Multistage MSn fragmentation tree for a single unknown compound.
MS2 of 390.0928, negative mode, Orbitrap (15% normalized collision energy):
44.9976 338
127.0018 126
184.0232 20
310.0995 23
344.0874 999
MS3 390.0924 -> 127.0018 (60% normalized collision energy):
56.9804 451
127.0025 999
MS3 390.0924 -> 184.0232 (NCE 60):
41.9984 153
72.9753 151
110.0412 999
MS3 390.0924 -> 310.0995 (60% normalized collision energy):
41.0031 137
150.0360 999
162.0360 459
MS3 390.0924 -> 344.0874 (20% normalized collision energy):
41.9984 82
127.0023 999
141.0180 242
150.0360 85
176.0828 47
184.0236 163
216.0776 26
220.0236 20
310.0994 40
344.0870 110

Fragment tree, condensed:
C18H17FN3O4S- -(C12H13N3O4)-> C6H4FS-
C18H17FN3O4S- -(C10H10N2O3)-> C8H7FNOS-
C18H17FN3O4S- -(CH2O2)-> C17H15FN3O2S-
1. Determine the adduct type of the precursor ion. [M+HCOO]-
2. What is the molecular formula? C17H16FN3O2S
3. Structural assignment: Cn1nccc1-c1ccc(CNC(=O)CSc2ccc(F)cc2)o1
